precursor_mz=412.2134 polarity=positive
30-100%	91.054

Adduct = [M+H]+
Neutral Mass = 411.2059
Formula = C25H25N5O
Fragments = 91.054 C7H7+
Diagnostic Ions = 91.054 = benzyl/tropylium
Smiles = CN(Cc1cnn(Cc2ccccc2)c1)C(=O)c1cc(C2CC2)nn1-c1ccccc1
Instrument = Bruker timsTOF Pro 2
Collision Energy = 60 eV
Ccs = 199.4
